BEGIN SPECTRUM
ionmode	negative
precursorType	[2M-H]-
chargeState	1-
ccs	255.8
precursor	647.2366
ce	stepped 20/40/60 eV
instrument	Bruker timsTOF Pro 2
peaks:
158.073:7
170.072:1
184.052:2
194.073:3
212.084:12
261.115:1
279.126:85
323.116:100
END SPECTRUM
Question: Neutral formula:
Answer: C17H16N4O3
Question: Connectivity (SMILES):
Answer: N(C(=O)CCn1cccc1)c1cccc(-n2ccc(C(=O)O)n2)c1
